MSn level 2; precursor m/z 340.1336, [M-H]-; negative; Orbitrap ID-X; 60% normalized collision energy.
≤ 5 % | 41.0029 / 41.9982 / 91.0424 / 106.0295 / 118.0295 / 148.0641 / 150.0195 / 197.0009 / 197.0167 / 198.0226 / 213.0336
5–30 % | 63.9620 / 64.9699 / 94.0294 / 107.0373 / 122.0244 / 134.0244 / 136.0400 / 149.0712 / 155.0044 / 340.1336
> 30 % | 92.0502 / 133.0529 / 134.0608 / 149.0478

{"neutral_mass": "341.1409", "precursor_ion": "C15H22N3O4S-", "fragments": "213.0336 C8H9N2O3S-; 198.0226 C8H8NO3S-; 155.0044 C6H5NO2S-; 134.0608 C8H8NO-; 133.0529 C8H7NO-; 92.0502 C6H6N-; 64.9699 HO2S-; 63.9620 O2S-", "formula": "C15H23N3O4S", "rdbe": "6", "groups": "amide, tertiary amine, sulfonamide, benzene ring, morpholine", "smiles": "CC(=O)Nc1ccc(S(=O)(=O)NCCCN2CCOCC2)cc1"}
